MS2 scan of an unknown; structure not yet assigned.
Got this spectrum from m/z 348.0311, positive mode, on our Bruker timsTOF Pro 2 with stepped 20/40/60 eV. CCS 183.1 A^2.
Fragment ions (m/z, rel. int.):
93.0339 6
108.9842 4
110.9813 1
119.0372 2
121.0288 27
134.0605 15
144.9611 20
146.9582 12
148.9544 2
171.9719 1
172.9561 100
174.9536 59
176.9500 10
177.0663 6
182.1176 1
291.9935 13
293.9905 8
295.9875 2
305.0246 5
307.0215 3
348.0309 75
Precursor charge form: [M+H]+. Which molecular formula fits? C16H11Cl2N3O2. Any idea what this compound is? 2,4-dichloro-N-[4-(5-methyl-1,3,4-oxadiazol-2-yl)phenyl]benzamide. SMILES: Cc1nnc(-c2ccc(NC(=O)c3ccc(Cl)cc3Cl)cc2)o1.
